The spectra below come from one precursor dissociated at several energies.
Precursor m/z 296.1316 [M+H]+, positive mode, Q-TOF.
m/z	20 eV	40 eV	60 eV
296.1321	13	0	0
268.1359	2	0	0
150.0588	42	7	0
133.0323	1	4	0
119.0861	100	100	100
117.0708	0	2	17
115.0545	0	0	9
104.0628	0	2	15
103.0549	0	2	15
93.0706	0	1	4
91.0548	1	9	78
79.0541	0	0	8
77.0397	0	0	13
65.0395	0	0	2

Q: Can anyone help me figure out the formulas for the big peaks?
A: 150.0588 C5H12NO2S+; 119.0861 C9H11+; 117.0708 C9H9+; 104.0628 C8H8+; 103.0549 C8H7+; 91.0548 C7H7+; 77.0397 C6H5+
Q: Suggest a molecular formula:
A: C15H21NO3S
Q: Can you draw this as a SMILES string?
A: Cc1ccc(C)c(CC(=O)NC2CCCS(=O)(=O)C2)c1
